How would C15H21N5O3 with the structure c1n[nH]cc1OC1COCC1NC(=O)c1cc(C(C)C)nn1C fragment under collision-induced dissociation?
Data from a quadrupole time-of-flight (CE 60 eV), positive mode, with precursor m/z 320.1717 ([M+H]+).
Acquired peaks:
<peak mz="166.098" i="72"/>
<peak mz="151.123" i="100"/>
<peak mz="151.087" i="84"/>
<peak mz="151.075" i="27"/>
<peak mz="150.067" i="15"/>
<peak mz="138.105" i="14"/>
<peak mz="137.108" i="14"/>
<peak mz="137.072" i="32"/>
<peak mz="136.100" i="14"/>
<peak mz="135.093" i="14"/>
<peak mz="123.092" i="36"/>
<peak mz="109.077" i="46"/>
<peak mz="109.040" i="16"/>
<peak mz="108.068" i="31"/>
<peak mz="83.061" i="22"/>
<peak mz="81.047" i="28"/>
